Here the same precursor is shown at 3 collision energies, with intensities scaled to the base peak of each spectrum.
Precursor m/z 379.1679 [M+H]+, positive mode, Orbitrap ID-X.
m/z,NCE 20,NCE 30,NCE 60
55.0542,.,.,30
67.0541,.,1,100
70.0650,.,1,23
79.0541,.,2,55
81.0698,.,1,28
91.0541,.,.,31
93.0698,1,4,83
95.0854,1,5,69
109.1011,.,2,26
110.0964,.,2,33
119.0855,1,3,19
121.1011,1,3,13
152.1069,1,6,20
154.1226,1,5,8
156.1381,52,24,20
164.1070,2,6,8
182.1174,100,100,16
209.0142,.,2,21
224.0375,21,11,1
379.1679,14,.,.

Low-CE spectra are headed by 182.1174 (C10H16NO2+); high-CE spectra are headed by 67.0541 (C5H7+).
1. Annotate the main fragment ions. 224.0375 C10H10NO3S+; 209.0142 C9H7NO3S+; 182.1174 C10H16NO2+; 156.1381 C9H18NO+; 152.1069 C9H14NO+; 121.1011 C9H13+; 119.0855 C9H11+; 110.0964 C7H12N+
2. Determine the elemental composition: C19H26N2O4S
3. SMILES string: CSc1cc2c(cc1NC(=O)N1CCC(C3CCOCC3)C1)OCCO2
